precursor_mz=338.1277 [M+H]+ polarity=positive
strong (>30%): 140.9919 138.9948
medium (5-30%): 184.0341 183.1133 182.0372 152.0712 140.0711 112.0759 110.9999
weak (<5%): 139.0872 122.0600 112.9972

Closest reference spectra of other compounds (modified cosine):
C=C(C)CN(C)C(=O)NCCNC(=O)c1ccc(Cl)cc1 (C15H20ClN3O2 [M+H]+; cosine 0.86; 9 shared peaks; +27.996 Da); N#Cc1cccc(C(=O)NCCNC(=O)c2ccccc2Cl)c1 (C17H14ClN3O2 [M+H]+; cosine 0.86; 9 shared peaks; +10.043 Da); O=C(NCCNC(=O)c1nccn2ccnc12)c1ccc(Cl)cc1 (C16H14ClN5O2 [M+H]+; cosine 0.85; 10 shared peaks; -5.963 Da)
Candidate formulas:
C12H13F2N9O (-2.0 ppm), C16H20ClN3O3 (+3.3 ppm), C12H24N3O4PS (-6.2 ppm), C10H20F4N3O3P (+7.7 ppm), C17H15N5O3 (+8.7 ppm); 61 CHNOPSFCl formulas within 10 ppm
Empirical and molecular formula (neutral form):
C16H20ClN3O3
Calculated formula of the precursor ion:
C16H21ClN3O3+
Annotate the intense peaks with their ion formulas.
182.0372 C9H9ClNO+; 140.0711 C7H10NO2+; 138.9948 C7H4ClO+; 112.0759 C6H10NO+; 110.9999 C6H4Cl+
Q: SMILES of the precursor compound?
CN1CCC(C(=O)NCCNC(=O)c2ccccc2Cl)CC1=O
Name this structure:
2-chloro-N-{2-[(1-methyl-2-oxopiperidin-4-yl)formamido]ethyl}benzamide
MS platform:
Bruker timsTOF Pro 2
Energy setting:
40 eV
CCS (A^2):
171.5
